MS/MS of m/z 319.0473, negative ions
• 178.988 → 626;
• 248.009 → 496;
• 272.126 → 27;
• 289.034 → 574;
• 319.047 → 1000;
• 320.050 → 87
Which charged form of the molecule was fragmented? [M-H]-
Based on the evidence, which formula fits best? C13H12ClF3N2O2
Major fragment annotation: 289.034 C12H9ClF3N2O-; 248.009 C10H6ClF3NO-; 178.988 C7H3ClF3-
What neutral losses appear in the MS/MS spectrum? CH2O (formaldehyde) to 289.034
Candidate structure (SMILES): CC(=O)N1CC(NC(=O)c2cc(Cl)cc(C(F)(F)F)c2)C1
Instrument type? Bruker timsTOF Pro 2
Energy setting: 20 eV
